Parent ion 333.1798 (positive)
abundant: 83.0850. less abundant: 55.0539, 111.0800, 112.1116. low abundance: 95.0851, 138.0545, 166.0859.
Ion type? [M+H]+. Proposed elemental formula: C18H24N2O4. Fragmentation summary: 112.1116 C7H14N+, 111.0800 C7H11O+, 95.0851 C7H11+, 83.0850 C6H11+, 55.0539 C4H7+. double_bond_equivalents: 8. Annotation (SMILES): CCOC(=O)c1cccc(NC(=O)CNC(=O)C2CCCCC2)c1. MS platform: Orbitrap ID-X. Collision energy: NCE 60.
